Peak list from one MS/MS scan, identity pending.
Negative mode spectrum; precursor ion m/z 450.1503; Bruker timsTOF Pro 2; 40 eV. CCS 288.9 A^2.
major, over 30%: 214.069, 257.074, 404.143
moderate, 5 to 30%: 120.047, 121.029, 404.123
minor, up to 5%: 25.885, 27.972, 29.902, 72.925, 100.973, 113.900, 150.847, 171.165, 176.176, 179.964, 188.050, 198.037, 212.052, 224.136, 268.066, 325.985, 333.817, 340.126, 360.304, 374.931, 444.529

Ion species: [M+HCOO]-. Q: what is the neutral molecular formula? C23H23N3O2S. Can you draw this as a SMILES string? Cc1ccc(C)c(Sc2ncccc2C(=O)NCCNC(=O)c2ccccc2)c1.
